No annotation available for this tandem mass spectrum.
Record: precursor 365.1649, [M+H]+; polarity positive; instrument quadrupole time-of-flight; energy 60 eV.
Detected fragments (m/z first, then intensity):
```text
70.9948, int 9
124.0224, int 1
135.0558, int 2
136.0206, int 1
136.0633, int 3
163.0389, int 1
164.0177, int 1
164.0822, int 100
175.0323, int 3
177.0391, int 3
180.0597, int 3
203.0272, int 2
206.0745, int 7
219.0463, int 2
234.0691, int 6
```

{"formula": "C17H24N4O3S", "smiles": "COC1CC(CO)N(Cc2csc(-c3c(C)c(C)nn(C)c3=O)n2)C1"}
